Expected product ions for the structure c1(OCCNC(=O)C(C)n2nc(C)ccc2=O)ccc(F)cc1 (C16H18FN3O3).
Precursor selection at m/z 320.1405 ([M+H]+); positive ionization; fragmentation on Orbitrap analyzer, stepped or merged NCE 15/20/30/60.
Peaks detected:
mz 165.0659 abund 100; mz 137.0707 abund 90; mz 91.0539 abund 36; mz 202.0975 abund 16; mz 111.0549 abund 9; mz 320.1399 abund 8; mz 96.0440 abund 2
